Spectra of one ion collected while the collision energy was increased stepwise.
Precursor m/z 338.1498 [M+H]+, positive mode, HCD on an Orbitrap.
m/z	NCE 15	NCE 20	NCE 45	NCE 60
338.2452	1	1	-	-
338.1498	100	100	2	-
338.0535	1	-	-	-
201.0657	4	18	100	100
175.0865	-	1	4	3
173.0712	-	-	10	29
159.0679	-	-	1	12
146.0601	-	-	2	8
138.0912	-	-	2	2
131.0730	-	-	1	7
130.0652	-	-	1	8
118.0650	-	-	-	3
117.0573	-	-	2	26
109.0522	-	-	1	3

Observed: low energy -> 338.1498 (C19H20N3O3+) base peak; high energy -> 201.0657 (C11H9N2O2+) base peak.
1. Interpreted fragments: 201.0657 C11H9N2O2+; 173.0712 C10H9N2O+; 159.0679 C10H9NO+; 117.0573 C8H7N+
2. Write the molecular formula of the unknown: C19H19N3O3
3. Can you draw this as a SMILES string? CCOc1ccc(NC(=O)NCc2ccnc(-c3ccco3)c2)cc1
